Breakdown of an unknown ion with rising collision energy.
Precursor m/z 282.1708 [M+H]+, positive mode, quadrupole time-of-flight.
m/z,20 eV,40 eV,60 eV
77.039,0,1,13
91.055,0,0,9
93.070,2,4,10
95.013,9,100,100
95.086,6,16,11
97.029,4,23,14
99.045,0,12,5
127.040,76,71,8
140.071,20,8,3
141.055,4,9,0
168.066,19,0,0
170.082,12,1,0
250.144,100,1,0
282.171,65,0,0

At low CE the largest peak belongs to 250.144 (C14H20NO3+); by high CE, 95.013 (C5H3O2+) is largest.
Fragments: 250.144 C14H20NO3+; 170.082 C8H12NO3+; 168.066 C8H10NO3+; 140.071 C7H10NO2+; 127.040 C6H7O3+; 99.045 C5H7O2+; 97.029 C5H5O2+; 95.086 C7H11+
Formula: C15H23NO4
Smiles: COC(=O)C1(C(=O)N2CCOCC(C3CCC3)C2)CC1
